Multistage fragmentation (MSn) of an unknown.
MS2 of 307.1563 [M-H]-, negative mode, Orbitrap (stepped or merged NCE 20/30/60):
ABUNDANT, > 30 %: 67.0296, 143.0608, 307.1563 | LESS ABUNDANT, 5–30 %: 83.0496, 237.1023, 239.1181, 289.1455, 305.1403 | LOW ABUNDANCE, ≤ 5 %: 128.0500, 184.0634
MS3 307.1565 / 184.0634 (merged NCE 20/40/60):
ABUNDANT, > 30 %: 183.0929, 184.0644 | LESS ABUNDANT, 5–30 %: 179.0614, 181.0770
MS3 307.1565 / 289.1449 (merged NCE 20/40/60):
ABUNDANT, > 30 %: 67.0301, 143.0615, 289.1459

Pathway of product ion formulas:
C18H19N4O-, minus C7H11N2 gives C11H8N2O-
C18H19N4O-, minus H2O gives C18H17N4-
1. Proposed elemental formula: C18H20N4O
2. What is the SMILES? OC1CC(Cn2cccn2)CC1Nc1ccnc2ccccc12
